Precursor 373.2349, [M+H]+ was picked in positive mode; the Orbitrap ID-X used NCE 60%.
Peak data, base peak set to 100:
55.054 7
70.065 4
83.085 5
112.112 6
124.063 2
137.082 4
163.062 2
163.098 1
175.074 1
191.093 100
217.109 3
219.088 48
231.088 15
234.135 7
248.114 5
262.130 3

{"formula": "C19H28N6O2", "smiles": "O=C(Nc1cnc(N2CCNCC2)nc1)C1CC(=O)N(C2CCCCC2)C1"}
